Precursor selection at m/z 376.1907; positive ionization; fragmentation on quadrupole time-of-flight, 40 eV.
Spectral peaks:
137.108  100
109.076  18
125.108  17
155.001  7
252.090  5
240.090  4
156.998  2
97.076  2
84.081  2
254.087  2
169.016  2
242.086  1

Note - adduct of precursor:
[M+H]+
Neutral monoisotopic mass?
375.1826
Assigned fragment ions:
252.090 C12H15ClN3O+; 155.001 C6H4ClN2O+; 137.108 C8H13N2+; 125.108 C7H13N2+; 109.076 C6H9N2+
Assigned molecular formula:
C19H26ClN5O
Q: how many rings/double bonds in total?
9
Please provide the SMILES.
CCn1nc(C)c(CNc2ncc(C(=O)N3CCCCC3)cc2Cl)c1C
Title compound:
3-chloro-N-[(1-ethyl-3,5-dimethyl-1H-pyrazol-4-yl)methyl]-5-(piperidine-1-carbonyl)pyridin-2-amine
